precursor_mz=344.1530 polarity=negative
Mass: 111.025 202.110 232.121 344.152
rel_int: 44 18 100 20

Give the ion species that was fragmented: [M-H]-. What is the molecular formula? C17H20FN5O2. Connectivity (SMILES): CC(C)c1cc(NCC(O)COc2cccc(F)c2)n2ncnc2n1. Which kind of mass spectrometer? Bruker timsTOF Pro 2. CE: 20 eV. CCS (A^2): 188.4.
